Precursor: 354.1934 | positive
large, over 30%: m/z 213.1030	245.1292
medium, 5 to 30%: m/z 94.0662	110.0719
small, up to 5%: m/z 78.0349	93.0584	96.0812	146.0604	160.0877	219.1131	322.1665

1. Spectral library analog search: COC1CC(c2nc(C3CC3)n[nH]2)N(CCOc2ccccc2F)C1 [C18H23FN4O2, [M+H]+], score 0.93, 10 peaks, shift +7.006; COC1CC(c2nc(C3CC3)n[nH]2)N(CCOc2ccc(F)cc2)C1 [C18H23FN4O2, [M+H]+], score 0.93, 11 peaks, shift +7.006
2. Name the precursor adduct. [M+H]+
3. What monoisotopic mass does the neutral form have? 353.1852
4. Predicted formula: C19H23N5O2
5. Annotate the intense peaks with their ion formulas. 245.1292 C14H17N2O2+, 213.1030 C13H13N2O+, 160.0877 C9H10N3+, 110.0719 C5H8N3+, 94.0662 C6H8N+
6. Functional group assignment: methoxy; tertiary amine; nitrile; benzene ring; pyrrolidine
7. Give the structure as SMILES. COC1CC(c2nc(C3CC3)n[nH]2)N(CCOc2cccc(C#N)c2)C1
8. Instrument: Bruker timsTOF Pro 2
9. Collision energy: 40 eV
10. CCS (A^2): 183.9
